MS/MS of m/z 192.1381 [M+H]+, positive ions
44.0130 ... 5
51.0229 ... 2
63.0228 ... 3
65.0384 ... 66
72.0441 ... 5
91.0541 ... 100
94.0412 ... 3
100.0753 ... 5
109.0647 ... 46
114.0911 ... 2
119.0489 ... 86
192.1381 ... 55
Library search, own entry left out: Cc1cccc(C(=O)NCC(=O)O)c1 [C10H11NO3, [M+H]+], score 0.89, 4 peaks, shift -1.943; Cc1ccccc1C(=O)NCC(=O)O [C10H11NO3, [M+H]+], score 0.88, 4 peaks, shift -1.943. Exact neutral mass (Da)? 191.1310. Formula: C12H17NO. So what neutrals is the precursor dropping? C4H11N (diethylamine) to 119.0489. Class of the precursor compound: Benzene and substituted derivatives / Toluenes. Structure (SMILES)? CCN(CC)C(=O)c1cccc(C)c1. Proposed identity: Diethyltoluamide. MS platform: Orbitrap ID-X, MSn scans merged into one pseudo-MS2. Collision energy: NCE 20/30/40/60 merged.
